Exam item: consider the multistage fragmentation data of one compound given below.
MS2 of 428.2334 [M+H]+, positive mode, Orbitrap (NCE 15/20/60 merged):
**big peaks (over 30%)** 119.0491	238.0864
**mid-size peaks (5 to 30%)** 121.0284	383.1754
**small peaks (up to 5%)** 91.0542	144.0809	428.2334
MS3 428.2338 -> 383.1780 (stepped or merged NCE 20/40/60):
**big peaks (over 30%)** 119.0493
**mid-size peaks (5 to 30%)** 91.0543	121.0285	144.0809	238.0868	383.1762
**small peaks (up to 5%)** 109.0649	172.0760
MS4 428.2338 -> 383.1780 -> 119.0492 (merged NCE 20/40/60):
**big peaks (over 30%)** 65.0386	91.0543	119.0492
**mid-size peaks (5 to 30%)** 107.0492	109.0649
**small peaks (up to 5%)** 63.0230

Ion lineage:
C27H30N3O2+ -(C2H7N)-> C25H23N2O2+ -(C17H16N2O)-> C8H7O+
{"formula": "C27H29N3O2", "smiles": "Cc1ccccc1C(=O)Nc1ccc(C(=O)N2CCCC(N(C)C)c3ccccc32)cc1", "name": "Mozavaptan"}
